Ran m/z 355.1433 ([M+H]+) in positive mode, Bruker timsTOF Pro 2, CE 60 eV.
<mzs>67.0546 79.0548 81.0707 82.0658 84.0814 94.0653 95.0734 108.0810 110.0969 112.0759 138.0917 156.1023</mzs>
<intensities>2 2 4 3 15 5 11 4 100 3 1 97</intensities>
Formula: C17H23ClN2O4
Smiles: COc1cc(Cl)c(C)cc1NC(=O)C(C)N1CCC(C)(C(=O)O)C1
